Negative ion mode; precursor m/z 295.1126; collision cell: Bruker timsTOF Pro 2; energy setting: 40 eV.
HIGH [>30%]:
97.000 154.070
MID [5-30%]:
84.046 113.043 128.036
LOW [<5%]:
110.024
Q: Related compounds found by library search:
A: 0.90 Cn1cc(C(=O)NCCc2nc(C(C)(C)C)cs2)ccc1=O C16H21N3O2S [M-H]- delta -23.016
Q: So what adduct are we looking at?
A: [M-H]-
Q: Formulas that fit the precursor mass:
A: C14H20N2O3S (+1.4 ppm), C19H17FO2 (-4.7 ppm), C10H20N2O8 (-7.1 ppm), C11H24N2O3S2 (-10.0 ppm); 34 CHNOPSFCl formulas within 10 ppm
Q: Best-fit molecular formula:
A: C14H20N2O3S
Q: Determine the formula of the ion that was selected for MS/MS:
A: C14H19N2O3S-
Q: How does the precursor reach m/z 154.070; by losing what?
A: C6H7NO3
Q: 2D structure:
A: CC(C)(C)c1csc(CCNC(=O)C2CC2C(=O)O)n1
